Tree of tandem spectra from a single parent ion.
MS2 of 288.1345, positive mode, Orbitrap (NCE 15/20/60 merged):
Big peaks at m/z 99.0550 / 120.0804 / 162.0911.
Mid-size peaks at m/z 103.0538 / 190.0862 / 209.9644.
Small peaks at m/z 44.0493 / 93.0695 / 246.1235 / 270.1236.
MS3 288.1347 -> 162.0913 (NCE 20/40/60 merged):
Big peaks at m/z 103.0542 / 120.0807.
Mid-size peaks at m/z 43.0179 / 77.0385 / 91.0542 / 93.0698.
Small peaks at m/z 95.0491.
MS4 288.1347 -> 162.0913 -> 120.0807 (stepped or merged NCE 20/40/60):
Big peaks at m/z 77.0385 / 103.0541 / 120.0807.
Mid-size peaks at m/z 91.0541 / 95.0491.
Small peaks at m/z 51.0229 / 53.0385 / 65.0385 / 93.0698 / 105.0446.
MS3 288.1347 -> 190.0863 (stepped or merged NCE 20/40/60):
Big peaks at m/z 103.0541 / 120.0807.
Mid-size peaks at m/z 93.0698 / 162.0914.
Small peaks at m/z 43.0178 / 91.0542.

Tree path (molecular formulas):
C15H18N3O3+ -(C5H6N2O2)-> C10H12NO+ -(C2H2O)-> C8H10N+
C15H18N3O3+ -(C4H6N2O)-> C11H12NO2+
1. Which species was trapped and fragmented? [M+H]+
2. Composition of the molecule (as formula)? C15H17N3O3
3. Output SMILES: CC(=O)NC(Cc1ccccc1)C(=O)Nc1cc(C)on1
